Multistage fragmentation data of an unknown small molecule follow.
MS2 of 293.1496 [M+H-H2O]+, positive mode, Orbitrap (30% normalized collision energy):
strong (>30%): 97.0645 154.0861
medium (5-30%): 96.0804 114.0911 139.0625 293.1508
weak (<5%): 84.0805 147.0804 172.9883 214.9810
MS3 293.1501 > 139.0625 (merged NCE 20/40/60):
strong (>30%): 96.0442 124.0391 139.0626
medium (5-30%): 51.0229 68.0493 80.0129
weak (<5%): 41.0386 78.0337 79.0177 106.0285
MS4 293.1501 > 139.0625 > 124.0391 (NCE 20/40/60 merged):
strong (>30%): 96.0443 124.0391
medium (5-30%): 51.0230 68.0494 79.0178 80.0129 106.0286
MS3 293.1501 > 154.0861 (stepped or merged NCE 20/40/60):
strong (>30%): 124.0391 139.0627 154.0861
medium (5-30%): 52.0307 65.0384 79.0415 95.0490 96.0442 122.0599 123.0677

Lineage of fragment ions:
C15H21N2O4+ -(C8H12NO2)-> C7H9NO2+ -(CH3)-> C6H6NO2+
C15H21N2O4+ -(C7H9NO2)-> C8H12NO2+
FORMULA	C15H22N2O5
SMILES	COc1ccc(NC(=O)NCC2(O)CCOCC2)c(OC)c1
